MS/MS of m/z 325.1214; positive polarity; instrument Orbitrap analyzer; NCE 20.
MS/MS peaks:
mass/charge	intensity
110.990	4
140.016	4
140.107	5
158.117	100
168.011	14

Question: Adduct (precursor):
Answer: [M+H]+
Question: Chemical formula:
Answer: C15H20N2O4S
Question: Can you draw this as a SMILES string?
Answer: O=C(O)CCC1CCCN(C(=O)CNC(=O)c2cccs2)C1
